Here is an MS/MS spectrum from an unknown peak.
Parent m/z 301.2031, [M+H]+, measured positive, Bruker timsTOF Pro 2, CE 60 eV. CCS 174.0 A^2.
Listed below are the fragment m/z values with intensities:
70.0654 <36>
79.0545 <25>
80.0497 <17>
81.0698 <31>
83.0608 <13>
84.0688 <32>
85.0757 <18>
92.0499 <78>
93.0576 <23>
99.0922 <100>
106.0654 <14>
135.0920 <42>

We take [M+H]+, so the intact neutral weighs 301.2031 - 1.0073 = 300.1958 Da.
formula_candidates=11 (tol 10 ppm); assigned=C17H24N4O; error=+2.7 ppm; rdbe=8
Key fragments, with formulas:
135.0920 C8H11N2+, loss of C9H14N2O
99.0922 C5H11N2+, loss of C12H14N2O
92.0499 C6H6N+, loss of C11H19N3O
84.0688 C4H8N2+, loss of C13H17N2O
70.0654 C4H8N+, loss of C13H17N3O
Rough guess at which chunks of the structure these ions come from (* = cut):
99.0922 *CN1CCN(*)CC1
92.0499 *Cc1ccccn1
84.0688 *N1CCN(*)CC1
Best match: O=C(NC1C=CCCC1)N1CCN(Cc2ccccn2)CC1 [C17H24N4O]
Be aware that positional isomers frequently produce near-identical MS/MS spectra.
